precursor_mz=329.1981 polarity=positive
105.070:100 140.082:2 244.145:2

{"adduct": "[M+H]+", "candidate_formulas": "C9H26FN8O2P (+2.4 ppm), C18H24N4O2 (+2.7 ppm), C17H29ClN2O2 (-2.8 ppm), C10H29ClN8S (-4.9 ppm), C11H29N4O5P (+10.0 ppm); 29 CHNOPSFCl formulas within 10 ppm", "formula": "C18H24N4O2", "groups": "urea, benzene ring", "smiles": "CCCN(Cc1ccc(C)cc1)C(=O)NCc1nc(C2CC2)no1", "instrument": "Bruker timsTOF Pro 2", "collision_energy": "20 eV", "ccs": "182.8"}
